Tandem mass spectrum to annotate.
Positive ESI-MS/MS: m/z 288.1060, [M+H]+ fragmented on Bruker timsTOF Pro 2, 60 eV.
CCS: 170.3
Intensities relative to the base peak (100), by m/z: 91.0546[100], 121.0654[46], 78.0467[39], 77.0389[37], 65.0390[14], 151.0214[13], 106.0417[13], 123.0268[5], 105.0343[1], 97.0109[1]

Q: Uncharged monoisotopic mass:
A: 287.0980
Q: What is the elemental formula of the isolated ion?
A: C16H18NO2S+
Q: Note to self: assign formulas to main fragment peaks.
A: 121.0654 C8H9O+; 91.0546 C7H7+; 78.0467 C6H6+
Q: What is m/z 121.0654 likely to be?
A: C8H9O+
Q: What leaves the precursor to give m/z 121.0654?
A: C8H9NOS
Q: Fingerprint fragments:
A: 91.0546 = benzyl/tropylium, 77.0389 = phenyl
Q: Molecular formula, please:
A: C16H17NO2S
Q: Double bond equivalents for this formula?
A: 9
Q: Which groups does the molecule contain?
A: amide, methoxy, benzene ring, thiophene
Q: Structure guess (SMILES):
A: COc1cccc(CNC(=O)c2cc3c(s2)CCC3)c1
